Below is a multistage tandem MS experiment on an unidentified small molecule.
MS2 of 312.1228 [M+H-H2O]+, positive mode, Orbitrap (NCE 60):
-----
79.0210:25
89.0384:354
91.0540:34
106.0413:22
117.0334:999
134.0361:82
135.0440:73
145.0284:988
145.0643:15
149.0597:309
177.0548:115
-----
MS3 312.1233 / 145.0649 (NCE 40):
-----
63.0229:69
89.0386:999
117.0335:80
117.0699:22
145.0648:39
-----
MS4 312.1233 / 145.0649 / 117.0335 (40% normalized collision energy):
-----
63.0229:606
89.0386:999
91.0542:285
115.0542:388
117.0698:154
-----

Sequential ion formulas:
C18H18NO4+, minus C8H9NO3 gives C10H9O+, minus C2H4 gives C8H5O+
Deduce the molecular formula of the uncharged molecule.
C18H19NO5
Connectivity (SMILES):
COc1cc(C=CC(=O)NCC(O)c2ccc(O)cc2)ccc1O
Assigned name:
N-Feruloyloctopamine
Reported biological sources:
Solanum melongena, Caroxylon tetrandrum, Solanum tuberosum, Antidesma pentandrum and others
